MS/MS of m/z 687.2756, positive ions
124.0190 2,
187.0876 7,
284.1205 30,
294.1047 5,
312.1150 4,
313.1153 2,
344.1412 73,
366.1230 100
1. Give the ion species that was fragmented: [2M+H]+
2. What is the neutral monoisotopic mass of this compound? 343.1332
3. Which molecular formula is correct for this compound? C18H18FN3O3
4. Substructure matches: amide, methoxy, benzene ring, pyridine, aryl fluoride
5. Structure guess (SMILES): COCC(=O)N1CCCc2ccc(NC(=O)c3ncccc3F)cc21
6. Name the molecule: 3-fluoro-N-[1-(2-methoxyacetyl)-1,2,3,4-tetrahydroquinolin-7-yl]pyridine-2-carboxamide
7. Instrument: Bruker timsTOF Pro 2
8. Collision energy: stepped 20/40/60 eV
9. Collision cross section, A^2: 249.7
